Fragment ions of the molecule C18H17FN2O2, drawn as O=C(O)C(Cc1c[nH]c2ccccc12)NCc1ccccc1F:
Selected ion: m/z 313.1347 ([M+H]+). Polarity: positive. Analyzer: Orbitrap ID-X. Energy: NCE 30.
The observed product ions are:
188.070:1.00 / 132.080:0.68 / 146.060:0.57 / 109.044:0.42 / 182.061:0.11 / 144.080:0.11 / 267.129:0.03 / 296.109:0.03
